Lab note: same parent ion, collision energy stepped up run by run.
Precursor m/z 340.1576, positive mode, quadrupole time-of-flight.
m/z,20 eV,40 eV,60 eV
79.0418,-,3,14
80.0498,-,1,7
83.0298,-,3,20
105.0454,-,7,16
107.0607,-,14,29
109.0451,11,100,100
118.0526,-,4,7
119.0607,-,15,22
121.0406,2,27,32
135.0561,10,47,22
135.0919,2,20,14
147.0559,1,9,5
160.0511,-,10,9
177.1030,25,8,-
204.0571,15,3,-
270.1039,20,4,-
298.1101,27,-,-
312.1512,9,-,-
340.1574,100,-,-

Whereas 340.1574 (C18H19FN5O+) is the most intense fragment under gentle conditions, 109.0451 (C7H6F+) prevails under harsh ones.
{"adduct": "[M+H]+", "fragments": "298.1101 C15H13FN5O+; 204.0571 C10H7FN3O+; 135.0919 C8H11N2+; 121.0406 C6H5N2O+; 119.0607 C7H7N2+; 109.0451 C7H6F+", "formula": "C18H18FN5O", "smiles": "N(C(=O)c1cn(Cc2cccc(F)c2)nn1)(c1cccnc1)C(C)C"}
